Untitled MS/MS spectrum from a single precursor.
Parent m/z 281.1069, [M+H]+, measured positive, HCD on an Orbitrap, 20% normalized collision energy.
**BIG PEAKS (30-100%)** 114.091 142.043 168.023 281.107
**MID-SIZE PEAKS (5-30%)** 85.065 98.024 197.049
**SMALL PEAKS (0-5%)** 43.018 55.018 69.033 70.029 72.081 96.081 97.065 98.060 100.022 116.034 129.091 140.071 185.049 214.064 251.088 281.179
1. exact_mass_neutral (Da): 280.0994
2. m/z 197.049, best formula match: C7H9N4OS+
3. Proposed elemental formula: C12H16N4O2S
4. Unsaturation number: 7
5. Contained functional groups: alcohol; urea; piperidine
6. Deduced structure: O=C(Nc1nc(C2CC2)ns1)N1CCC2(O)CC2C1
7. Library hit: rac-(1R,6R)-N-(3-cyclopropyl-1,2,4-thiadiazol-5-yl)-6-hydroxy-3-azabicyclo[4.1.0]heptane-3-carboxamide
